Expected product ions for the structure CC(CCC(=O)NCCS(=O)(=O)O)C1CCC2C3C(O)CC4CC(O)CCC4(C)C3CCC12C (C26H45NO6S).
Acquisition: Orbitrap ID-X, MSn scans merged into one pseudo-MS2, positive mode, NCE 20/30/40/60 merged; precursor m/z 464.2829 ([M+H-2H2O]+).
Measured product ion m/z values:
strong (>30%): 234.076 215.179 [C16H23+] 201.164 [C15H21+] 130.086 126.022 [C2H8NO3S+] 105.034 102.127 [C6H16N+] 44.049 [C2H6N+]
medium (5-30%): 464.283 [C26H42NO4S+] 206.081 107.086 [C8H11+] 105.070 [C8H9+] 95.086 [C7H11+] 84.044 [C4H6NO+] 81.070 [C6H9+] 71.049 [C4H7O+]
